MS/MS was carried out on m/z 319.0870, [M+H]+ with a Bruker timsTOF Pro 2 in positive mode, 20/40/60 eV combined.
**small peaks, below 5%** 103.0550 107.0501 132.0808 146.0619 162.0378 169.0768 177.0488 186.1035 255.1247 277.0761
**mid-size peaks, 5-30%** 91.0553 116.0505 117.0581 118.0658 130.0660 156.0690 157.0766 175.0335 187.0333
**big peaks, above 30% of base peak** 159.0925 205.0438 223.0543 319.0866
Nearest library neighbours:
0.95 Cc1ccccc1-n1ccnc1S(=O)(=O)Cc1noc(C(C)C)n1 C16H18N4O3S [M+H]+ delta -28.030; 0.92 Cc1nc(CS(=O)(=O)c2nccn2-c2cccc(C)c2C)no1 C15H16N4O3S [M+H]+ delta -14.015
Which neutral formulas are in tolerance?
C14H11F5N2O (+1.8 ppm), C14H14N4O3S (+3.3 ppm), C12H16F5O2P (-3.4 ppm); 73 CHNOPSFCl formulas within 10 ppm
Chemical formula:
C14H14N4O3S
Q: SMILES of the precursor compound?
Cc1nc(CS(=O)(=O)c2nccn2-c2ccccc2C)no1
